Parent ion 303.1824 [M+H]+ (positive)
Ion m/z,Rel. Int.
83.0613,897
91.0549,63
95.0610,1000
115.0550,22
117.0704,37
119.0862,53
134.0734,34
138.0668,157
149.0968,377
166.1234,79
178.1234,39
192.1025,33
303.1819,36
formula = C16H22N4O2
smiles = COc1cc(CCNC(=O)NCc2cnn(C)c2)ccc1C
instrument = Bruker timsTOF Pro 2
collision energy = 20/40/60 eV combined
ccs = 166.1
